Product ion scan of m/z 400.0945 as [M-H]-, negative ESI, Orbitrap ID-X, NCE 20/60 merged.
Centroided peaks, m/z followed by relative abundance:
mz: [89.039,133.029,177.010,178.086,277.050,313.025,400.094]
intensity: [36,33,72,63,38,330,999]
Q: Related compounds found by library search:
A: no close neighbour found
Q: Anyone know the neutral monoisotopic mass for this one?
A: 401.1030
Q: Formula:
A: C21H20ClNO5
Q: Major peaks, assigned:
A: 313.025 C17H10ClO4-; 277.050 C17H9O4-; 133.029 C8H5O2-
Q: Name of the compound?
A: riviciclib
Q: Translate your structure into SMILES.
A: CN1CCC(c2c(O)cc(O)c3c(=O)cc(-c4ccccc4Cl)oc23)C1CO
